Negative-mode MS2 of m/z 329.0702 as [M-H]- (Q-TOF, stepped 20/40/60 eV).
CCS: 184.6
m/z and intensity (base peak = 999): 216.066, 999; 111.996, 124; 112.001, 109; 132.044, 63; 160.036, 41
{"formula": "C17H15ClN2O3", "smiles": "O=C(NC1CC1c1ccc2c(c1)OCCO2)c1ccncc1Cl", "name": "3-chloro-N-[2-(2,3-dihydro-1,4-benzodioxin-6-yl)cyclopropyl]pyridine-4-carboxamide"}
